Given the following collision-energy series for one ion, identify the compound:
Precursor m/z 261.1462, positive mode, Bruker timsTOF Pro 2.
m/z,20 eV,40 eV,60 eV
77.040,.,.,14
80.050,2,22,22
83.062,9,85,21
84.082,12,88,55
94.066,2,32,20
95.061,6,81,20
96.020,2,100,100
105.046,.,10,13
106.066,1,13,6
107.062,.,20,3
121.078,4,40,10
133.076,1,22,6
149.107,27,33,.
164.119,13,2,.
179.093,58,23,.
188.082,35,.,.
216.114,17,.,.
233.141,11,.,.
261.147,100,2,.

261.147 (C12H17N6O+) is most intense at low collision energy but is overtaken by 96.020 (C3H2N3O+) at high collision energy.
{"adduct": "[M+H]+", "fragments": "179.093 C8H11N4O+; 164.119 C9H14N3+; 149.107 C9H13N2+; 133.076 C8H9N2+; 121.078 C7H9N2+; 107.062 C6H7N2+; 106.066 C7H8N+; 105.046 C6H5N2+", "formula": "C12H16N6O", "smiles": "Cn1nccc1C1CCCCN1C(=O)c1c[nH]nn1"}
